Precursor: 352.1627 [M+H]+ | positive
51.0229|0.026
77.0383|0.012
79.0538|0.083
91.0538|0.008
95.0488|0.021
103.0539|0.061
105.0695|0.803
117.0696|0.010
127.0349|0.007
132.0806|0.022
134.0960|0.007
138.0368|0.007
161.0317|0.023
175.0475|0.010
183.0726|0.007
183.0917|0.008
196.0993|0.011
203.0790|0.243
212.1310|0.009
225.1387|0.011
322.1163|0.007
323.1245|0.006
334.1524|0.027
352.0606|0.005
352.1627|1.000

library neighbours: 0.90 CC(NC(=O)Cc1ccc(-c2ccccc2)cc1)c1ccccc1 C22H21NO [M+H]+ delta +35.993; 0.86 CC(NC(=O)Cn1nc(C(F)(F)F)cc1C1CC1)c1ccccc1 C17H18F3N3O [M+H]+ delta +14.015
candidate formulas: C10H24F3N5O3S (+0.6 ppm), C18H20F3N3O (-1.2 ppm), C13H18FN9O2 (-3.8 ppm); 23 CHNOPSFCl formulas within 5 ppm
formula: C18H20F3N3O
fragments: 203.0790 C9H10F3N2+, 105.0695 C8H9+, 103.0539 C8H7+, 79.0538 C6H7+
smiles: O=C(Cn1nc(C(F)(F)F)c2c1CCCC2)NCCc1ccccc1
instrument: Orbitrap ID-X, MSn scans merged into one pseudo-MS2
collision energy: merged NCE 15/20/40/60
